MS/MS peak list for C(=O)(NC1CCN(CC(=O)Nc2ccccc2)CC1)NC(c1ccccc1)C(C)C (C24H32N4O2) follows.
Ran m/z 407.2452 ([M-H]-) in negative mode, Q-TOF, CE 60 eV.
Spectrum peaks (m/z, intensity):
232.1458	0.765
149.0723	0.076
139.0884	0.045
132.0439	0.037
120.0447	0.038
92.0509	1.000
CCS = 198.7
